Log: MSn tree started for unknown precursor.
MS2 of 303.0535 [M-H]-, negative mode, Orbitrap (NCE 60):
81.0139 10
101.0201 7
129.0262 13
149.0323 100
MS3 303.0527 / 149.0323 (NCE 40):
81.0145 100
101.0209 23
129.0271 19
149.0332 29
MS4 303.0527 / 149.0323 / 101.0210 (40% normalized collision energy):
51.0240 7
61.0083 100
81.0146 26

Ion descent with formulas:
C11H10F3N4OS-, minus C6H6N2OS gives C5H4F3N2-, minus FHN2 gives C5H3F2-
{"formula": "C11H11F3N4OS", "smiles": "Cc1cc(C(F)(F)F)nn1CCC(=O)Nc1nccs1"}
